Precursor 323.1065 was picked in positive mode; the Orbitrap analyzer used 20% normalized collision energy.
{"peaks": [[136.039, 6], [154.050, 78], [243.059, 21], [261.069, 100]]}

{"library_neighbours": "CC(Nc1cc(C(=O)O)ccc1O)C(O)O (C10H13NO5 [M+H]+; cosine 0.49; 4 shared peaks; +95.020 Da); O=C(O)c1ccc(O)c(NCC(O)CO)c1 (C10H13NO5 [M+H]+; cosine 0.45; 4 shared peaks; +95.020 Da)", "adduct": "[M+H]+", "formula": "C15H18N2O4S", "fragments": "261.069 C13H13N2O2S+; 243.059 C13H11N2OS+; 136.039 C7H6NO2+", "smiles": "Cn1cccc(C(=O)NCC(OCCO)c2cccs2)c1=O"}
